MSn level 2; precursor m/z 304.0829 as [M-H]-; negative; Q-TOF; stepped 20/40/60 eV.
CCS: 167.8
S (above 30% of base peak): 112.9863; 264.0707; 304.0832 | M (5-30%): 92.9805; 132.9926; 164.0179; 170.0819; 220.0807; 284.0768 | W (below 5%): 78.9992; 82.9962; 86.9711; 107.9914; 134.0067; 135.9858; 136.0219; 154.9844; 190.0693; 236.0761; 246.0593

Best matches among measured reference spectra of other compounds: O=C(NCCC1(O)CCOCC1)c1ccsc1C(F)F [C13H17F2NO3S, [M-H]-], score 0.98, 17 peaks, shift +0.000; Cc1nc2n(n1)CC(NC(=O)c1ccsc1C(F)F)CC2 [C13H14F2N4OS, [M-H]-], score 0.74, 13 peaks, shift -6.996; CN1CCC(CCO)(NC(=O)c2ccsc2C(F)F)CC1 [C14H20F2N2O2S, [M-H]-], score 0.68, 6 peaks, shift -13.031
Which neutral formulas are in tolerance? C13H17F2NO3S (+1.5 ppm), C13H15ClF3N3 (-1.6 ppm), C12H20Cl2F3N (-7.6 ppm); 47 CHNOPSFCl formulas within 10 ppm
Give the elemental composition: C13H17F2NO3S
Functional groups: amide, alcohol, thiophene
In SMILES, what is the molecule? O=C(NCCC1(O)CCCOC1)c1ccsc1C(F)F
